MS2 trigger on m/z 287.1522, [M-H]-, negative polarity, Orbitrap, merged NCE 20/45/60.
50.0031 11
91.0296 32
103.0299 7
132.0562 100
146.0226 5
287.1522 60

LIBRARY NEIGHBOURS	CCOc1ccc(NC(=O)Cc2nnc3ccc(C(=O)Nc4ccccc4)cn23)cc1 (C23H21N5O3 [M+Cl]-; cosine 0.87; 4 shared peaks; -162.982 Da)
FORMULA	C15H20N4O2
FRAGMENTS	132.0562 C7H6N3-, 103.0299 C6H3N2-, 50.0031 C3N-
SMILES	Cc1nnc2ccc(C(=O)NC3CCOC(C)(C)C3)cn12
